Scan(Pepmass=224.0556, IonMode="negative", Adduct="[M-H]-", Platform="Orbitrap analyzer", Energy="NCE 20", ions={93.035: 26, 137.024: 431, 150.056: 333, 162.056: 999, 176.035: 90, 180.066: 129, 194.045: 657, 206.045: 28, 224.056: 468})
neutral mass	225.0637
precursor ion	C10H10NO5-
fragments	194.045 C9H8NO4-, 180.066 C9H10NO3-, 176.035 C9H6NO3-, 162.056 C9H8NO2-, 150.056 C8H8NO2-
neutral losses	CH2O (formaldehyde) to 194.045, CO2 (carbon dioxide) to 180.066
formula	C10H11NO5
rdbe	6
class	Benzoic acids and derivatives
np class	Amino acids and Peptides; Small peptides; Dipeptides
groups	carboxylic acid; amide; phenol; alcohol; benzene ring
smiles	C(O)C(NC(=O)c1ccccc1O)C(=O)O
name	Madurastatin B2
